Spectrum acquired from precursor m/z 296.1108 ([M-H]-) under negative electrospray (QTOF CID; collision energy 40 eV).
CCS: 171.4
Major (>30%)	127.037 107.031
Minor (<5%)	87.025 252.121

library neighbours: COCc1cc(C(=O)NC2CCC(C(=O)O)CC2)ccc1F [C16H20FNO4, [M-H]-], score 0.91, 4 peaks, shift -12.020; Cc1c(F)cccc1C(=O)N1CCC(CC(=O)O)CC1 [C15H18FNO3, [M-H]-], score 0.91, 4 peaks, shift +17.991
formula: C15H17F2NO3
fragments: 252.121 C14H16F2NO-; 127.037 C7H5F2-
smiles: O=C(O)CC1CCCCN1C(=O)c1ccc(C(F)F)cc1
name: 2-{1-[4-(difluoromethyl)benzoyl]piperidin-2-yl}acetic acid
